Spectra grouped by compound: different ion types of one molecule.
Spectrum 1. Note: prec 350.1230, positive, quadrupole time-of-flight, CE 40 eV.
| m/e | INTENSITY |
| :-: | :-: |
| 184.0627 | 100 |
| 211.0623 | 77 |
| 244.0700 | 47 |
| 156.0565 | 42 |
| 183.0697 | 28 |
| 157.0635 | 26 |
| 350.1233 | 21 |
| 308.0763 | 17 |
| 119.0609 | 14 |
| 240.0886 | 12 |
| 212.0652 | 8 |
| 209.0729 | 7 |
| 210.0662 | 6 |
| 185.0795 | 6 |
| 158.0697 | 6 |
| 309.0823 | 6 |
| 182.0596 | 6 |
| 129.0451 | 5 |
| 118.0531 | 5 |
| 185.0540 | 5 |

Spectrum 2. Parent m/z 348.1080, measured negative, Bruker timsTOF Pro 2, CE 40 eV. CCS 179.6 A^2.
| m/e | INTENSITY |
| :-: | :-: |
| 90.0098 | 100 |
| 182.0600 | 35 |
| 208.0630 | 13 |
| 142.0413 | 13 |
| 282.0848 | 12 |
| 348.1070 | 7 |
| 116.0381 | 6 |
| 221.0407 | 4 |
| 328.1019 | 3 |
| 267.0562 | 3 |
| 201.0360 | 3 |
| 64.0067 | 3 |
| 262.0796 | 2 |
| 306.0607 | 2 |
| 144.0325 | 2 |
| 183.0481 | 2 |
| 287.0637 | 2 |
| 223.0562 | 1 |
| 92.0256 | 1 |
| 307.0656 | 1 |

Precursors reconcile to 349.1157 from 350.1230 as [M+H]+; 349.1153 from 348.1080 as [M-H]-.
What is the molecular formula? C16H14F3N5O. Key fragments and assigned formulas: from the [M-H]- precursor, 328.1019 C16H12F2N5O-; 208.0630 C11H6N5-; 90.0098 C4N3-. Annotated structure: C=CCN(CC(F)(F)F)C(=O)c1ccc(-n2ncc(C#N)c2N)cc1.
